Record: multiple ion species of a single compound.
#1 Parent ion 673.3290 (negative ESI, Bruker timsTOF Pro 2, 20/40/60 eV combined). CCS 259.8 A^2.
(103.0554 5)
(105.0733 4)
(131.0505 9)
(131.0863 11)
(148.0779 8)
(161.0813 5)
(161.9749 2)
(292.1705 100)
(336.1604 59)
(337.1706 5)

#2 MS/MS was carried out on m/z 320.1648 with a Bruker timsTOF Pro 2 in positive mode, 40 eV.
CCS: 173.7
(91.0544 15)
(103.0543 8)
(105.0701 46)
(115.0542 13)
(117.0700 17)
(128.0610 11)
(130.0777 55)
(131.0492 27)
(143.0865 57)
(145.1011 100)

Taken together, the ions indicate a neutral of 337.1681 from 673.3290 as [2M-H]-; 337.1681 from 320.1648 as [M+H-H2O]+.
1. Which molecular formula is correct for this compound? C21H23NO3
2. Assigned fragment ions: from the [M+H-H2O]+ precursor, 145.1011 C11H13+, 143.0865 C11H11+, 131.0492 C9H7O+, 130.0777 C10H10+, 105.0701 C8H9+
3. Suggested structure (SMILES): Cc1cccc(CC2CN(C(=O)CC(C(=O)O)c3ccccc3)C2)c1
